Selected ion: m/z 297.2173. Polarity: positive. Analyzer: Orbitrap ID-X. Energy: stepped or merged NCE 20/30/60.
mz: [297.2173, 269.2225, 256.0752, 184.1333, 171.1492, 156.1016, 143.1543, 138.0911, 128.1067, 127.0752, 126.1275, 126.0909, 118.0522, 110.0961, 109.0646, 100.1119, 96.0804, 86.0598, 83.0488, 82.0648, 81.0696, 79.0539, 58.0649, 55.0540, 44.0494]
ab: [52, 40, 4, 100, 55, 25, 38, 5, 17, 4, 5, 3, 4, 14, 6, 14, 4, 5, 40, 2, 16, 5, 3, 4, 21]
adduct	[M+H]+
formula	C16H28N2O3
smiles	CC(C)CC1C(=O)NCCCN1C(=O)CCC1CCOC1
